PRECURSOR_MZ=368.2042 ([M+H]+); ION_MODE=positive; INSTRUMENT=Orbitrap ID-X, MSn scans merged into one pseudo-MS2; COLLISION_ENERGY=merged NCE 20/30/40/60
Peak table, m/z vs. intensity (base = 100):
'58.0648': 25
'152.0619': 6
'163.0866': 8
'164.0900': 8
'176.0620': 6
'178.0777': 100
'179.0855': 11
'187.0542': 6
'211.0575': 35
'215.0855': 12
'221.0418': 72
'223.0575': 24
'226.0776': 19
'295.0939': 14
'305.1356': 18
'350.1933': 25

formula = C23H29NOS
smiles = CN(C)CC1CCCCC1C1(O)c2ccccc2CSc2ccccc21
